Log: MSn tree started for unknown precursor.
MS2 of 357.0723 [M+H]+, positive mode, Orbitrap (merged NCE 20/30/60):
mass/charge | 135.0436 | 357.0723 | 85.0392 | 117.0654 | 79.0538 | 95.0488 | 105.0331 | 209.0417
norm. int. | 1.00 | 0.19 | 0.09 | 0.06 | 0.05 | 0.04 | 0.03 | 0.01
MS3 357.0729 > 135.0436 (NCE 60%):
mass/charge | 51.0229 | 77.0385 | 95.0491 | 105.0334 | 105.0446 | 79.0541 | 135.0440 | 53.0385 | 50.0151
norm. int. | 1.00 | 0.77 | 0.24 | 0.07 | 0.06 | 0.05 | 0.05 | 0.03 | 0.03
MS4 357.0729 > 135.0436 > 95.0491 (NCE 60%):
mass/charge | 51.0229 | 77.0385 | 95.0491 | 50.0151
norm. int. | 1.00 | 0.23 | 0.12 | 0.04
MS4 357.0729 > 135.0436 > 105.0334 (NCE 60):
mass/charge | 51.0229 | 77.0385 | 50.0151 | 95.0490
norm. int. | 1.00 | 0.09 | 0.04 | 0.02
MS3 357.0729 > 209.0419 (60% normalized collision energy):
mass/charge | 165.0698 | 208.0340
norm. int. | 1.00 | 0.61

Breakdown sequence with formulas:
C18H17N2O2S2+ -(C10H10N2S2)-> C8H7O2+ -(C2O)-> C6H7O+
C18H17N2O2S2+ -(C10H10N2S2)-> C8H7O2+ -(CH2O)-> C7H5O+
{"formula": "C18H16N2O2S2", "smiles": "c1nc(SCc2ccc3c(c2)OCO3)c2c3c(sc2n1)CCCC3"}
